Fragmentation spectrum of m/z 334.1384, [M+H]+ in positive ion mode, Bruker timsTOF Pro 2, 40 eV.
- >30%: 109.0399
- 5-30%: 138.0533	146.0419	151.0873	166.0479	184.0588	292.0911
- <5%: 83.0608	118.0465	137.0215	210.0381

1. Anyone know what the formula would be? C14H18F3N3O3
2. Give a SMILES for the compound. Cc1c(C(=O)N2CCC(C(=O)O)(C(F)(F)F)C2)cnn1C(C)C
